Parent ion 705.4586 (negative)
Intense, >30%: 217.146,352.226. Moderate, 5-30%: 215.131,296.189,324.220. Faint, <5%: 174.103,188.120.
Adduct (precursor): [2M-H]-
What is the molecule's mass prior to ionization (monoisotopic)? 353.2328
Write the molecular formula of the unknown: C19H27N7
Top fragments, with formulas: 352.226 C19H26N7-, 217.146 C12H17N4-, 215.131 C12H15N4-, 188.120 C11H14N3-, 174.103 C10H12N3-
In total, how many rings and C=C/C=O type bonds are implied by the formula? 10
Q: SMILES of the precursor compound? c1c(CN2CC(c3nc(C4CC4)n[nH]3)C(C3CC3)C2)nnn1C1CCC1
MS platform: Bruker timsTOF Pro 2
Energy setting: 60 eV
CCS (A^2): 264.4
